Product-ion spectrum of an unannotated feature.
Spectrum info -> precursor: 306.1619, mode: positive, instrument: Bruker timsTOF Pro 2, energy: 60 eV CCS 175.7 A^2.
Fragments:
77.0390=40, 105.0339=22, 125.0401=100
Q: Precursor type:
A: [M+H]+
Q: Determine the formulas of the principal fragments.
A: 125.0401 C7H6FO+; 105.0339 C7H5O+; 77.0390 C6H5+
Q: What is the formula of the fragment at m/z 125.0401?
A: C7H6FO+
Q: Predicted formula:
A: C16H20FN3O2
Q: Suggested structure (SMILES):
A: CCOc1ccc(CN2CCC(c3nc(C)no3)C2)cc1F
Q: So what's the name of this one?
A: 5-{1-[(4-ethoxy-3-fluorophenyl)methyl]pyrrolidin-3-yl}-3-methyl-1,2,4-oxadiazole
